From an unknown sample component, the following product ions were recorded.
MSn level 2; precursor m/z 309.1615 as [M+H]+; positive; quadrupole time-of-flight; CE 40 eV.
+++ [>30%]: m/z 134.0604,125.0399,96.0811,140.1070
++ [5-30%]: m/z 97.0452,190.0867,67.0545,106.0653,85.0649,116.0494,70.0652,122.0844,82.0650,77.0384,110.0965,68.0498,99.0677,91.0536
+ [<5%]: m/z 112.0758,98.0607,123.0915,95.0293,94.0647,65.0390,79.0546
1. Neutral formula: C16H21FN2O3
2. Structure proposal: O=C(COc1ccccc1F)N1CC(NC2CCOCC2)C1
3. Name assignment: 2-(2-fluorophenoxy)-1-{3-[(oxan-4-yl)amino]azetidin-1-yl}ethan-1-one
